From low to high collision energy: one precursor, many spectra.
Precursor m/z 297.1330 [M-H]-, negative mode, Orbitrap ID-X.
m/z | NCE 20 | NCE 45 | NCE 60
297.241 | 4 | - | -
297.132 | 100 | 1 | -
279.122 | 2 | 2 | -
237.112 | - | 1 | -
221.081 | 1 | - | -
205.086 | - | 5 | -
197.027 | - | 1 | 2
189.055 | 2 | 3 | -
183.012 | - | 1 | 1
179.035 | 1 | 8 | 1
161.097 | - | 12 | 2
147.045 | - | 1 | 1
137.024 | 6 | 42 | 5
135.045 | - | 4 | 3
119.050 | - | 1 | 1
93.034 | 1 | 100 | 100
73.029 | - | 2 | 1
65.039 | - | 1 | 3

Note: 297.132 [C15H21O6-] is the top peak at low CE, replaced by 93.034 [C6H5O-] once the energy is high.
1. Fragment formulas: 161.097 C11H13O-, 137.024 C7H5O3-, 93.034 C6H5O-
2. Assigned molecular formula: C15H22O6
3. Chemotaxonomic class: Lipids and lipid-like molecules > Prenol lipids > Sesquiterpenoids
4. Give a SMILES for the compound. CC(O)(CO)CCCC(C)(O)c1ccc(C(=O)O)cc1O
5. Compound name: 3-hydroxy-4-(2,6,7-trihydroxy-6-methylheptan-2-yl)benzoic acid
